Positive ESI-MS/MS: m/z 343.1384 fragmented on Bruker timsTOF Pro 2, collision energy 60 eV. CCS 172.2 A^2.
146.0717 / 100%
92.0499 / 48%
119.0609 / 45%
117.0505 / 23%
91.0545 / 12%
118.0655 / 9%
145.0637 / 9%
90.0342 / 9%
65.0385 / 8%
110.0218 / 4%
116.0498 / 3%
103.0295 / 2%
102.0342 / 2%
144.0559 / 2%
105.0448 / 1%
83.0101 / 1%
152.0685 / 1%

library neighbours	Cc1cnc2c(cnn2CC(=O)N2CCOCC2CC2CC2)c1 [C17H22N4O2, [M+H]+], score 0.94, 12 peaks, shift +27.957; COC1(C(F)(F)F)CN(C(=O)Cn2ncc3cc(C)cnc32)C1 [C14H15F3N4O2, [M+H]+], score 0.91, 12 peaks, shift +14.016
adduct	[M+H]+
formula	C15H17F3N4O2
smiles	Cc1cnc2c(cnn2CC(=O)N(CC(F)(F)F)C2CCOC2)c1
name	2-{5-methyl-1H-pyrazolo[3,4-b]pyridin-1-yl}-N-(oxolan-3-yl)-N-(2,2,2-trifluoroethyl)acetamide
